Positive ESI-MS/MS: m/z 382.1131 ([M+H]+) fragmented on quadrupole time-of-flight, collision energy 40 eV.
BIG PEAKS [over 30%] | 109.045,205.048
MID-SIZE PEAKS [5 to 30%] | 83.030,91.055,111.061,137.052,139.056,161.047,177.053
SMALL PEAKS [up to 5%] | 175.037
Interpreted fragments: 205.048 C9H8F3O2+; 177.053 C8H8F3O+. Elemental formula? C16H14F3N5O3. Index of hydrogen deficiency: 11. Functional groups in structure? amide, methoxy, benzene ring, pyridine, trifluoromethyl. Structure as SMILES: COc1cccc(OC(F)(F)F)c1CNC(=O)c1ccnc2c1nnn2C.
